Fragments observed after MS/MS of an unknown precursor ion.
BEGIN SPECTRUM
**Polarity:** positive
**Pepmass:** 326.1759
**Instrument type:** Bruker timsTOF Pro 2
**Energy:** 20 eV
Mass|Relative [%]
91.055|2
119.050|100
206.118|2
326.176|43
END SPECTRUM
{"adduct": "[M+H]+", "formula": "C20H23NO3", "smiles": "COc1cc2c(cc1OC)CCN(C(=O)c1ccc(C)cc1)CC2", "name": "7,8-dimethoxy-3-(4-methylbenzoyl)-2,3,4,5-tetrahydro-1H-3-benzazepine"}
